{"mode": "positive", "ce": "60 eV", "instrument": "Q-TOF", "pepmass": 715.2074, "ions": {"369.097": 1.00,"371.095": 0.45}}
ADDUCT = [2M+Na]+
FORMULA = C18H19ClN2O3
FRAGMENTS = 369.097 C18H19ClN2NaO3+
